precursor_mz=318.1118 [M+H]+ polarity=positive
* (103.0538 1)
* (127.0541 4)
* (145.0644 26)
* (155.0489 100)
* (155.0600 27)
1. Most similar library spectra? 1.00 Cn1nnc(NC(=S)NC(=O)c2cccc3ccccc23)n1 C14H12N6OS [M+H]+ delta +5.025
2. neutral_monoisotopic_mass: 317.1052
3. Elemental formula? C20H15NO3
4. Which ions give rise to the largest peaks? 155.0489 C11H7O+, 127.0541 C10H7+
5. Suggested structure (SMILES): O=C(CC1(O)C(=O)Nc2ccccc21)c1ccc2ccccc2c1
6. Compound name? 3-hydroxy-3-[2-(2-naphthyl)-2-oxoethyl]-1,3-dihydro-2H-indol-2-one
7. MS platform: Orbitrap ID-X
8. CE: stepped or merged NCE 15/20/60
